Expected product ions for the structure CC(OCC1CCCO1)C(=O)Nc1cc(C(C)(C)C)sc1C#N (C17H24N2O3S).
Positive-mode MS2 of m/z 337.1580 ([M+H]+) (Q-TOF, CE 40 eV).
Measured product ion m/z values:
strong (>30%): 85.065 [C5H9O+]
medium (5-30%): 181.080 [C9H13N2S+] 67.055 [C5H7+] 207.096 [C11H15N2S+] 192.072 [C10H12N2S+]
weak (<5%): 191.064 [C10H11N2S+] 151.033 [C7H7N2S+] 177.048 [C9H9N2S+]
